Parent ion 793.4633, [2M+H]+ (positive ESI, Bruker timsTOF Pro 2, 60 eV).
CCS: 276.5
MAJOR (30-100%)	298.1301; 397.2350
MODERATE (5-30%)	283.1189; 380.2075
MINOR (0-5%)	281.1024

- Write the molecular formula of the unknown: C21H28N6O2
- Precursor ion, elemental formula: C42H57N12O4+
- Output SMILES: CC1CCN(C(=O)c2ccc(N3CCCC(c4cc(C(N)=O)[nH]n4)C3)nc2)CC1
- Molecule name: 3-{1-[5-(4-methylpiperidine-1-carbonyl)pyridin-2-yl]piperidin-3-yl}-1H-pyrazole-5-carboxamide
